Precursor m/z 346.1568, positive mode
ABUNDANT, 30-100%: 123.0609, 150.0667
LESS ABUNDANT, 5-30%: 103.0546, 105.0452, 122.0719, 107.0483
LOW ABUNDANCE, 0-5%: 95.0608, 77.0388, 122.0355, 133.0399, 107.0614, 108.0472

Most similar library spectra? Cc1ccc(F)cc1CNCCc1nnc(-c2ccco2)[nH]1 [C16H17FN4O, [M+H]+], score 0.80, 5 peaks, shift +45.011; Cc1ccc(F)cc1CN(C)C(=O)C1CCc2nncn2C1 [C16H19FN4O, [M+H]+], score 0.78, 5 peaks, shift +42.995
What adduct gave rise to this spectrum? [M+H]+
Possible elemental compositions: C18H20FN3O3 (+1.9 ppm), C10H24FN5O5S (+3.8 ppm), C11H25FN3O6P (+8.8 ppm); 59 CHNOPSFCl formulas within 10 ppm
Elemental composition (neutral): C18H20FN3O3
Loss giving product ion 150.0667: C11H13FO2
Deduced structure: CCOC(=O)c1[nH]nc(NC(=O)C(C)c2cccc(F)c2)c1C1CC1
Identify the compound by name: ethyl 4-cyclopropyl-3-[2-(3-fluorophenyl)propanamido]-1H-pyrazole-5-carboxylate
Instrument: Bruker timsTOF Pro 2
Which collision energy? 40 eV
Collision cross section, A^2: 181.1
